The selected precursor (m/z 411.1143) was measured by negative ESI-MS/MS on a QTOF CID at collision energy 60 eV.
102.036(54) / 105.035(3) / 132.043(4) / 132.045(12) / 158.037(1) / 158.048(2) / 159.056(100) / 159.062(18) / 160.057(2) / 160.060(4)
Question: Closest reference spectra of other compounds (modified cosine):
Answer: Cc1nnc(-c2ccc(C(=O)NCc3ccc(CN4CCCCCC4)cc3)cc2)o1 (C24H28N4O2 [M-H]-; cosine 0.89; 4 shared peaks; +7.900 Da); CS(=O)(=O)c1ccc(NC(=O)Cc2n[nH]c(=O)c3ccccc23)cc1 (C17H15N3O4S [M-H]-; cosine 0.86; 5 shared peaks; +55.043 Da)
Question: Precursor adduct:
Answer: [M-H]-
Question: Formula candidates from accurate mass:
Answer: C17H27ClFO6P (-0.5 ppm), C20H20N4O4S (+2.5 ppm), C16H23ClF6O3 (-5.9 ppm); 208 CHNOPSFCl formulas within 10 ppm
Question: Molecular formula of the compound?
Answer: C20H20N4O4S
Question: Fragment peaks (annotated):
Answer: 159.056 C9H7N2O-; 132.045 C8H6NO-; 102.036 C7H4N-
Question: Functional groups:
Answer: amide; sulfonamide; benzene ring; pyrrolidine
Question: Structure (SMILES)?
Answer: O=C(Cc1n[nH]c(=O)c2ccccc12)Nc1ccc(S(=O)(=O)N2CCCC2)cc1
